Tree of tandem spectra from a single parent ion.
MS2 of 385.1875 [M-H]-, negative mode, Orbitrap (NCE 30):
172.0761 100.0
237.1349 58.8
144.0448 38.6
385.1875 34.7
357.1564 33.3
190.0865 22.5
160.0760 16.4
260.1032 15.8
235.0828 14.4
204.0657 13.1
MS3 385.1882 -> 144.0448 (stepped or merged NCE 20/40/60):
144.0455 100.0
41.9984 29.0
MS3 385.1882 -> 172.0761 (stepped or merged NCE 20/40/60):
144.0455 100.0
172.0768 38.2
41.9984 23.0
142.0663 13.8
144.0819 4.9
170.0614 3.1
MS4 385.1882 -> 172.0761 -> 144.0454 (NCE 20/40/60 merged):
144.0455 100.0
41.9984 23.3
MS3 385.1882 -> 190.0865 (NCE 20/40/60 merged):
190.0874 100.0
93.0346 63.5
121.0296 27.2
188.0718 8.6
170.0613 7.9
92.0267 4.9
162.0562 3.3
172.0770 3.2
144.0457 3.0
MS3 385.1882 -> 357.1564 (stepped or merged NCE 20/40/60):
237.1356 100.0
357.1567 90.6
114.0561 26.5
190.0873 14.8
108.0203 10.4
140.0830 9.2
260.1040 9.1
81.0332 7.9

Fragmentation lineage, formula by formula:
C20H25N4O4- -(C11H19N3O3)-> C9H6NO-
C20H25N4O4- -(C9H15N3O3)-> C11H10NO- -(C2H4)-> C9H6NO-
C20H25N4O4- -(C9H13N3O2)-> C11H12NO2-
C20H25N4O4- -(C2H4)-> C18H21N4O4-
Identify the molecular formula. C20H26N4O4. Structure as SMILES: CCOc1ccccc1C(=O)N1CCCC1C(=O)Nc1cnn(CCOC)c1.
